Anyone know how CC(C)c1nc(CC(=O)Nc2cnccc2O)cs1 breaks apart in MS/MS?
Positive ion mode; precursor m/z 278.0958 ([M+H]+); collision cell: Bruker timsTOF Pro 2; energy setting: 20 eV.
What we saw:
**over 30%** 111.0558 [C5H7N2O+]
**5 to 30%** 168.0481 [C8H10NOS+], 260.0858 [C13H14N3OS+], 278.0964 [C13H16N3O2S+]
**up to 5%** 140.0536 [C7H10NS+]
Ion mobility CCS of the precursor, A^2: 162.2
